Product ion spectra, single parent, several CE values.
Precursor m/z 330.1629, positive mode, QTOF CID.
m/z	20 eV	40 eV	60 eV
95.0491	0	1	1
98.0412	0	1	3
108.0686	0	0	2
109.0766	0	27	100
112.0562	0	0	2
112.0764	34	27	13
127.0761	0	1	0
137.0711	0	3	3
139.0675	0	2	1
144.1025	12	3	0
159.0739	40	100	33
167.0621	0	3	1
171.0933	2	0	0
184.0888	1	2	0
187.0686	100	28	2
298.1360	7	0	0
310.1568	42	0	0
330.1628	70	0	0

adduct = [M+H]+
fragments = 310.1568 C15H21FN3O3+, 187.0686 C8H9F2N2O+, 159.0739 C7H9F2N2+, 144.1025 C7H14NO2+, 112.0764 C6H10NO+
formula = C15H21F2N3O3
smiles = COC(=O)C1CCC(NC(=O)Cc2c(C)nn(C(F)F)c2C)C1
